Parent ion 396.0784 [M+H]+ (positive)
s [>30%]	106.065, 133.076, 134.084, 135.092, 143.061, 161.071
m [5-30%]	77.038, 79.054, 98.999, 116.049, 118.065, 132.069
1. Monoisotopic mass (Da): 395.0707
2. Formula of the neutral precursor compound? C17H18ClN3O4S
3. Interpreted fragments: 135.092 C8H11N2+, 133.076 C8H9N2+, 106.065 C7H8N+
4. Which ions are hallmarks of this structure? 77.038 = phenyl
5. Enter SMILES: CCNC(=O)N1CCc2ccc(NS(=O)(=O)c3cccc(Cl)c3O)cc21
6. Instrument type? Bruker timsTOF Pro 2
7. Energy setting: 60 eV
8. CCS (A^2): 181.4
